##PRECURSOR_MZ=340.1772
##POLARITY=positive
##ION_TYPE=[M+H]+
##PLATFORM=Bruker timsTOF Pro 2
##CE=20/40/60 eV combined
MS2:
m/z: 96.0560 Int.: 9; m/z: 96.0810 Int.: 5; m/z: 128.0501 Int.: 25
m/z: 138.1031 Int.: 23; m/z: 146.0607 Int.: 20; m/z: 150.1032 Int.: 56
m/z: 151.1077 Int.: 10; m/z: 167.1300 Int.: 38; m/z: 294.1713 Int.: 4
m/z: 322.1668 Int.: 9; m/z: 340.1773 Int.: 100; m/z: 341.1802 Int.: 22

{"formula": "C18H21N5O2", "name": "2-oxo-N-({5H,6H,7H,8H,9H-[1,2,4]triazolo[4,3-a]azepin-3-yl}methyl)-1,2,3,4-tetrahydroquinoline-4-carboxamide", "smiles": "O=C1CC(C(=O)NCc2nnc3n2CCCCC3)c2ccccc2N1"}
